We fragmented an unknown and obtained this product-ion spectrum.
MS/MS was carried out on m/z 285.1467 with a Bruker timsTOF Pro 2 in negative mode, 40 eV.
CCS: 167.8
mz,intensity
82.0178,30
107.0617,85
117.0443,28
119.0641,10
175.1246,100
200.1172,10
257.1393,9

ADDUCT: [M-H]-
FORMULA: C14H18N6O
SMILES: O=C(Cn1cnnn1)Nc1ccccc1N1CCCCC1
